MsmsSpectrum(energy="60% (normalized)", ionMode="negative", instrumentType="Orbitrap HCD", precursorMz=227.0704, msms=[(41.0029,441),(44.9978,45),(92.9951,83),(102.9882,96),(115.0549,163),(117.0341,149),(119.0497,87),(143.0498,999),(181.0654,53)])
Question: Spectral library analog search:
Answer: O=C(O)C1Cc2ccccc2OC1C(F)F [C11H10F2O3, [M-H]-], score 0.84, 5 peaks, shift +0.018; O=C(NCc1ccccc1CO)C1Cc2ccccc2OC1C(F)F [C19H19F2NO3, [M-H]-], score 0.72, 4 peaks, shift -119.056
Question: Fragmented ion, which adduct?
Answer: [M-H]-
Question: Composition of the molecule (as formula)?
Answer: C14H12O3
Question: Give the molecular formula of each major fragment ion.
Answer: 181.0654 C13H9O-; 119.0497 C8H7O-; 117.0341 C8H5O-
Question: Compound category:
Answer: Phenylpropanoids and polyketides / Stilbenes
Question: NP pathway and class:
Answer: Shikimates and Phenylpropanoids > Stilbenoids
Question: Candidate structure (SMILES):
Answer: c1(C=Cc2cc(O)cc(O)c2)ccc(O)cc1
Question: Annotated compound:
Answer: resveratrol
Question: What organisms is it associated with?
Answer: Vitis vinifera, Gnetum gnemon, Arachis hypogaea, Gnetum latifolium and others
